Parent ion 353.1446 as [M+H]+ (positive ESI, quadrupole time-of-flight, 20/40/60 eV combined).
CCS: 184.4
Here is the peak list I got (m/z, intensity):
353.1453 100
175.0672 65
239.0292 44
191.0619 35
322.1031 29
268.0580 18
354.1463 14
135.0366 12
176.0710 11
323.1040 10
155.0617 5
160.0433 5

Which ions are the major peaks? 322.1031 C15H17FN3O2S+, 239.0292 C10H8FN2O2S+, 175.0672 C10H8FN2+, 160.0433 C6H10NO2S+. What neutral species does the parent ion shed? CH5N (methylamine) to 322.1031. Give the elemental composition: C16H21FN4O2S. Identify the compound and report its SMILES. CNC1CCN(S(=O)(=O)c2ccc(-n3cc(C)cn3)c(F)c2)CC1.
